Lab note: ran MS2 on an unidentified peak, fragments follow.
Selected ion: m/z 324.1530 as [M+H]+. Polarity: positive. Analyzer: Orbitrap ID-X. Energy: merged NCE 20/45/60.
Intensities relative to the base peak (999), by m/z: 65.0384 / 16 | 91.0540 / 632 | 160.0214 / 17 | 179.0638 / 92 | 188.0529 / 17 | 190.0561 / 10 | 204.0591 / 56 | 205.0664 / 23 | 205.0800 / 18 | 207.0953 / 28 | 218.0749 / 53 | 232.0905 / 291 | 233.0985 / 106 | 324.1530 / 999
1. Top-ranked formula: C19H21N3S
2. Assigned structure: CCN(Cc1ccccc1)c1ncnc2sc3c(c12)CCCC3
